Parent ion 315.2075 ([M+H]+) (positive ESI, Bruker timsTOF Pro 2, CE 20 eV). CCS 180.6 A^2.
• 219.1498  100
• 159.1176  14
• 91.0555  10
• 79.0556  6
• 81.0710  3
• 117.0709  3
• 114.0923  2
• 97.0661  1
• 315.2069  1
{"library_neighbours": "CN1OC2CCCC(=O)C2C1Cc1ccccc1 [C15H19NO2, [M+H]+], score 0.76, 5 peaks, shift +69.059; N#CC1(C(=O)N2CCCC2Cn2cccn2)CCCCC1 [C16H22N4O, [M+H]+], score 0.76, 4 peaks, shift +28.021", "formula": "C19H26N2O2", "smiles": "O=C(NC1C=CC(CO)C1)NC(CC1CCC1)c1ccccc1"}
